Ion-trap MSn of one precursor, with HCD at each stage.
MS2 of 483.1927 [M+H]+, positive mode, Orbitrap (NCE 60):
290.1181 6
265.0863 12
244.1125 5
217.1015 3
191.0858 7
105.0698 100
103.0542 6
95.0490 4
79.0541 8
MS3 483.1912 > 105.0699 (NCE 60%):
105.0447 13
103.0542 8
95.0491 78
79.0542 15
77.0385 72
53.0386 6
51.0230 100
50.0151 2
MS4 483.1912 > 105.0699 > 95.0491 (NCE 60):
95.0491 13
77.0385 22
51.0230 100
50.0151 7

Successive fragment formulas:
C29H27N2O5+ -(C21H18N2O5)-> C8H9+
formula	C29H26N2O5
smiles	Cc1noc(-c2ccc(-c3ccc(C4(C(=O)O)CC4)cc3)cc2)c1NC(=O)OC(C)c1ccccc1
